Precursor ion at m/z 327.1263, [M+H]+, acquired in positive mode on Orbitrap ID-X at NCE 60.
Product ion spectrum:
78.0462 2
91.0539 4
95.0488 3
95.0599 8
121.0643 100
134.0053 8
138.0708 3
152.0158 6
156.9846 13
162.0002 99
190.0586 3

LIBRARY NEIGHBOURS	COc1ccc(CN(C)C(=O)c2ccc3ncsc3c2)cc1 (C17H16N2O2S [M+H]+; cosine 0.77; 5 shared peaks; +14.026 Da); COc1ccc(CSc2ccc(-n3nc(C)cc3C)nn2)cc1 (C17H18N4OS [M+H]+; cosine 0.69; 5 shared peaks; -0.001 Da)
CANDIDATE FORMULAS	C14H16F2N4O3 (-0.1 ppm), C18H19N2O2P (+1.9 ppm), C17H18N4OS (-3.4 ppm), C9H20ClFN8S (-4.3 ppm), C17H23FOS2 (+4.9 ppm); 28 CHNOPSFCl formulas within 5 ppm
FORMULA	C17H18N4OS
FRAGMENTS	162.0002 C8H4NOS+, 156.9846 C8HN2S+, 95.0599 C5H7N2+
RDBE	11
GROUPS	amide; benzene ring; piperidine; pyrazole; thiazole
SMILES	Cn1cc(C2CCCN(C(=O)c3ccc4ncsc4c3)C2)cn1
